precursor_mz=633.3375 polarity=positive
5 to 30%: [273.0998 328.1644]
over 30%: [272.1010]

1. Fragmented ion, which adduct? [2M+Na]+
2. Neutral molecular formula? C16H23N3O3
3. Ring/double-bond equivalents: 7
4. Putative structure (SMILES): CC1CN(C)C(=O)CN1C(=O)c1ccc(OC(C)(C)C)cn1
5. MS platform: Bruker timsTOF Pro 2
6. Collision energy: 60 eV
7. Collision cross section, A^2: 259.5
